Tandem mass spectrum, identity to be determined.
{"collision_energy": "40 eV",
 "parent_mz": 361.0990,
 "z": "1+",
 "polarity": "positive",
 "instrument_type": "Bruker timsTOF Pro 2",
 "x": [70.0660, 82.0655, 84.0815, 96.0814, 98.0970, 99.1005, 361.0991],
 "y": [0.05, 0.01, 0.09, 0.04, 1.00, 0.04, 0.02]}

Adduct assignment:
[M+H]+
Neutral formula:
C15H21ClN2O4S
Inferred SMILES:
CN1CCCC1CN(C)S(=O)(=O)c1cc2c(cc1Cl)OCCO2
